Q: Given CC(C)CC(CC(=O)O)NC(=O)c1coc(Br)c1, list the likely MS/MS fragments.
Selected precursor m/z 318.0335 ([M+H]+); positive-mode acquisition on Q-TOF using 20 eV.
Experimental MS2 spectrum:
318.0353=5 C12H17BrNO4+
300.0233=35 C12H15BrNO3+
258.0130=100 C10H13BrNO2+
201.9505=12 C6H5BrNO2+
189.9499=7 C5H5BrNO2+
172.9237=28 C5H2BrO2+
111.0807=23 C7H11O+
